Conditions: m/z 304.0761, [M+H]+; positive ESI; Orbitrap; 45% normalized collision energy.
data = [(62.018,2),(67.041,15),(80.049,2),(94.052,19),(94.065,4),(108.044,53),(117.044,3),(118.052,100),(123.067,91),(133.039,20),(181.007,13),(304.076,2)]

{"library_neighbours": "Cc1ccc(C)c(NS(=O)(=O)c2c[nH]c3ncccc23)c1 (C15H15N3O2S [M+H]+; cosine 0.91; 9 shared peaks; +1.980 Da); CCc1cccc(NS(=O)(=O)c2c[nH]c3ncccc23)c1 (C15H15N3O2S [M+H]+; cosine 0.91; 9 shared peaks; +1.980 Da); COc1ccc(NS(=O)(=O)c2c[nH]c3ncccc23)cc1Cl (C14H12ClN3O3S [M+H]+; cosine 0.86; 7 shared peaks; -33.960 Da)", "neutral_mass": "303.0678", "formula": "C14H13N3O3S", "fragments": "181.007 C7H5N2O2S+; 123.067 C7H9NO+; 118.052 C7H6N2+; 117.044 C7H5N2+; 108.044 C6H6NO+; 94.065 C6H8N+", "rdbe": "10", "smiles": "COc1ccccc1NS(=O)(=O)c1c[nH]c2ncccc12"}
